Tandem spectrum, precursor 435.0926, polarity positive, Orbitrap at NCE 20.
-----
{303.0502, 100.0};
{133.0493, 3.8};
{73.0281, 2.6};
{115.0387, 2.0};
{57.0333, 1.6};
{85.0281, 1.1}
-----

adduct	[M+H]+
formula	C20H18O11
precursor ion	C20H19O11+
neutral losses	C5H8O4 (an anhydropentose) to 303.0502
class	Flavonoids / Flavonoid glycosides
np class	Shikimates and Phenylpropanoids > Flavonoids
name	Avicularin
smiles	O=c1c(OC2OC(CO)C(O)C2O)c(-c2ccc(O)c(O)c2)oc2cc(O)cc(O)c12
reported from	Psidium guajava, Polygonum aviculare, Malus pumila and others
